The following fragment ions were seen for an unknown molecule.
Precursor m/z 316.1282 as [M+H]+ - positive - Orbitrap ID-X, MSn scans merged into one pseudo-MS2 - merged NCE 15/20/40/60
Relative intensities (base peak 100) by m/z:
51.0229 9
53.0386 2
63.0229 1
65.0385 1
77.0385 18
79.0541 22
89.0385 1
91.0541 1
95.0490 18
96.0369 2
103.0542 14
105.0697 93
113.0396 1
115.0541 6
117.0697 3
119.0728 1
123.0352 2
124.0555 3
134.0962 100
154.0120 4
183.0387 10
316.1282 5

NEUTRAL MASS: 315.1205
DIAGNOSTIC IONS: 77.0385 = phenyl
FORMULA: C17H18FN3S
RDBE: 10
GROUPS: tertiary amine; aniline nitrogen; benzene ring; aryl fluoride
SMILES: Fc1ccc(N2CN(CCc3ccccc3)CNC2=S)cc1
NAME: 1-(4-fluorophenyl)-5-(2-phenylethyl)-1,3,5-triazinane-2-thione
